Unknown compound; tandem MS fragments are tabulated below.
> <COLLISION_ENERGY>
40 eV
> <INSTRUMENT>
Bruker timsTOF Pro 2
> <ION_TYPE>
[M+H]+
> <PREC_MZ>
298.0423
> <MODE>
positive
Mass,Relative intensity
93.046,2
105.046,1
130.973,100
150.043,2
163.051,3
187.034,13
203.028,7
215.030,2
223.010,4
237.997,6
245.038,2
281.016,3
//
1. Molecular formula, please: C12H12ClN3O2S
2. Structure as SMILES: COc1ncc(NCc2sccc2Cl)cc1C(N)=O
